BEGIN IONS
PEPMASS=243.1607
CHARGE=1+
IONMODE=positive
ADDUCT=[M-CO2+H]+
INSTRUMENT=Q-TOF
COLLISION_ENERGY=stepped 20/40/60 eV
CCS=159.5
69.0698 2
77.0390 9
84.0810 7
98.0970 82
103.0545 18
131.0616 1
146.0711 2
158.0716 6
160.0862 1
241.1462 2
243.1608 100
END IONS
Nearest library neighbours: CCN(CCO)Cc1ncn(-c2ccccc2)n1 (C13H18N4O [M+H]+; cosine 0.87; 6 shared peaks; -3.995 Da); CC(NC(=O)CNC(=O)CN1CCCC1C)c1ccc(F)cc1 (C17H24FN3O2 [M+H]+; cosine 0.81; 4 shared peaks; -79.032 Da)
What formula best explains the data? C15H18N4O2
Annotate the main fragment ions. 158.0716 C9H8N3+, 98.0970 C6H12N+, 84.0810 C5H10N+, 77.0390 C6H5+
Any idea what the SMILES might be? CC1(C(=O)O)CCCN1Cc1ncn(-c2ccccc2)n1
